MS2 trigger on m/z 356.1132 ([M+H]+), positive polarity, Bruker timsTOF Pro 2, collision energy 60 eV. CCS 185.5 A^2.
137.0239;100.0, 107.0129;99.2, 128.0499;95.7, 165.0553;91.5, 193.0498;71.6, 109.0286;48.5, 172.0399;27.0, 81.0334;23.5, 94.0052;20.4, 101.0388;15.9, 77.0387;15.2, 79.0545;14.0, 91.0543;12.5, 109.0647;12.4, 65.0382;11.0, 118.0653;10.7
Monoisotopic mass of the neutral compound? 355.1056
Q: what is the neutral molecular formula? C19H17NO6
Peak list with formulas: 137.0239 C7H5O3+, 128.0499 C9H6N+, 107.0129 C6H3O2+
Suggested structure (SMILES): COc1cc(C(=O)N2CCc3cc(C(=O)O)ccc32)cc2c1OCCO2
